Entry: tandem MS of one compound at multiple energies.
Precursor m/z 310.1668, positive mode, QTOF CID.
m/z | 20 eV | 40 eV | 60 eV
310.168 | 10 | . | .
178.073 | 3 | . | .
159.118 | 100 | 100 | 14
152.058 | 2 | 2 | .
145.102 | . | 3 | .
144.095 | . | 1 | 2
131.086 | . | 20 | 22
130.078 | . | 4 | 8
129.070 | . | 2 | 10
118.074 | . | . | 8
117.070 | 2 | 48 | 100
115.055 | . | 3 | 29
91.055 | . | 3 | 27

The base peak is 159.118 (C12H15+) when the collision energy is low and 117.070 (C9H9+) when it is high.
Selected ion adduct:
[M+H]+
What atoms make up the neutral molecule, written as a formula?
C17H19N5O
Report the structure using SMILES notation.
C(C)(NC(=O)Cn1cnnc1C#N)c1ccc2c(c1)CCCC2
